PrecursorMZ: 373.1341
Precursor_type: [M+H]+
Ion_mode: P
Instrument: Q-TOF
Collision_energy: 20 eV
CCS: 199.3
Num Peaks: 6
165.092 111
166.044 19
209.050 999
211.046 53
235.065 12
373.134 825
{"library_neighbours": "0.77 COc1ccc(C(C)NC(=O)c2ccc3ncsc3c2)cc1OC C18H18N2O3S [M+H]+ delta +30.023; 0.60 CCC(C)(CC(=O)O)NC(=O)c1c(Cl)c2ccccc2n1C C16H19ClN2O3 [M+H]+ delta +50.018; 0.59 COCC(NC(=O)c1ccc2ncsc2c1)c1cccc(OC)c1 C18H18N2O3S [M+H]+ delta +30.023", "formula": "C18H20N4O3S", "groups": "amide, methoxy, benzene ring, pyrazole, thiazole", "name": "N-[1-(2,4-dimethoxyphenyl)ethyl]-2-(1-methyl-1H-pyrazol-4-yl)-1,3-thiazole-5-carboxamide", "smiles": "COc1ccc(C(C)NC(=O)c2cnc(-c3cnn(C)c3)s2)c(OC)c1"}
